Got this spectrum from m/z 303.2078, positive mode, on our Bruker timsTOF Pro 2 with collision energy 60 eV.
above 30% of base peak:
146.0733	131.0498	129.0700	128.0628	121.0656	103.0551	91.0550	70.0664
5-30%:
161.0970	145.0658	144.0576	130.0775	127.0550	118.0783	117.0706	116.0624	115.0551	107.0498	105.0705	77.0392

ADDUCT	[M+H]+
NEUTRAL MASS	302.1994
PRECURSOR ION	C18H27N2O2+
FRAGMENTS	146.0733 C10H10O+, 131.0498 C9H7O+, 121.0656 C8H9O+, 91.0550 C7H7+, 70.0664 C4H8N+
DIAGNOSTIC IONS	91.0550 = benzyl/tropylium; 77.0392 = phenyl; 70.0664 = pyrrolinium (proline/pyrrolidine immonium)
FORMULA	C18H26N2O2
RDBE	7
GROUPS	methoxy; urea; benzene ring; pyrrolidine
SMILES	COc1ccc(C2CCCN2C(=O)NC2CCCCC2)cc1
